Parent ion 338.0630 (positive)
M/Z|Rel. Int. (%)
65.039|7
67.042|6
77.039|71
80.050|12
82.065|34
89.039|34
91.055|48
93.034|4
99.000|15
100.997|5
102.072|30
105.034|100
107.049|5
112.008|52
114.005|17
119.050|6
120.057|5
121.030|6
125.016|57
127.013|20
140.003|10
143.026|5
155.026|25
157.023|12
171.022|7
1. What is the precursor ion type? [M+H]+
2. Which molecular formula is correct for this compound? C13H17ClFNO4S
3. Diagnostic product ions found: 125.016 = chlorobenzyl; 77.039 = phenyl
4. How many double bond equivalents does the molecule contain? 5
5. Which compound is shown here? [(2S,4S)-1-(5-chloro-4-methoxy-2-methylbenzenesulfonyl)-4-fluoropyrrolidin-2-yl]methanol
6. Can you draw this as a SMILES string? COc1cc(C)c(S(=O)(=O)N2CC(F)CC2CO)cc1Cl
7. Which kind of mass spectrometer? Bruker timsTOF Pro 2
8. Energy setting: 60 eV
9. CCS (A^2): 169.0
